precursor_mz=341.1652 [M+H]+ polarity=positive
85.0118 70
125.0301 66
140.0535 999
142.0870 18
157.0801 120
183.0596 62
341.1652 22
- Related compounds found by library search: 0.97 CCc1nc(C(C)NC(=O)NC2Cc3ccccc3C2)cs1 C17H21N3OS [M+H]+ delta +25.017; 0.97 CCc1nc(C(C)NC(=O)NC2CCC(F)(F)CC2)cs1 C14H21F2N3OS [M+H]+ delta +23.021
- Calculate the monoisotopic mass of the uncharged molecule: 340.1569
- Candidate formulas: C15H24N4O3S (+3.0 ppm), C13H26F2N4S2 (+3.6 ppm), C21H25O2P (-3.8 ppm), C17H22F2N2O3 (-5.7 ppm); 44 CHNOPSFCl formulas within 10 ppm
- Candidate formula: C15H24N4O3S
- What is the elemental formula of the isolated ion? C15H25N4O3S+
- Structure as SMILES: C1CC(NC(=O)NC(C)c2csc(CC)n2)CCN1C(=O)OC
- Instrument: Bruker timsTOF Pro 2
- Which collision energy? 20/40/60 eV combined
- Collision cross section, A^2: 187.1
